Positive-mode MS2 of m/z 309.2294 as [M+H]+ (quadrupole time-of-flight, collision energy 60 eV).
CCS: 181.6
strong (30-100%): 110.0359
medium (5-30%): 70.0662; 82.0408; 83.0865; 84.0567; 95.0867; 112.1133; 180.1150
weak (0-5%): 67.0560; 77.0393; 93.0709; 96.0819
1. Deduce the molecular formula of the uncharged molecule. C16H28N4O2
2. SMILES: CC(C)CCn1ccc(NC(=O)N2CCCC(C)(O)CC2)n1
